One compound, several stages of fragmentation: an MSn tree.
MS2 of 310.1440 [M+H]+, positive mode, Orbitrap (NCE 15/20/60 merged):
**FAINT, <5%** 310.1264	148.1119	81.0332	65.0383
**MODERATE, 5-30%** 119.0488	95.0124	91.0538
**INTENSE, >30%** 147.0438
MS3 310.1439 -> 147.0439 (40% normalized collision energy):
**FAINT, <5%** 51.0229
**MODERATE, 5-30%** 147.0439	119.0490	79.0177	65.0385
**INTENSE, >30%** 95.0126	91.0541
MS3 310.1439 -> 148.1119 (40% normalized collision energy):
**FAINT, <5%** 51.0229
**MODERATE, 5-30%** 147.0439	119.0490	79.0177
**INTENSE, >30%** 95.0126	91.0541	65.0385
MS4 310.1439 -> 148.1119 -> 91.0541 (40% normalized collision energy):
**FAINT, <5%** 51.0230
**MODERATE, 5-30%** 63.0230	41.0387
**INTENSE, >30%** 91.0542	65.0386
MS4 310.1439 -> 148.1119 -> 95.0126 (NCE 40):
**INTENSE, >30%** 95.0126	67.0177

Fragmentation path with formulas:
C19H20NO3+ -(C10H13NO)-> C9H7O2+
C19H20NO3+ -(C9H6O3)-> C10H14N+ -(C3H7N)-> C7H7+
FORMULA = C19H19NO3
SMILES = CCC(C(=O)NCc1ccc(-c2ccoc2)o1)c1ccccc1
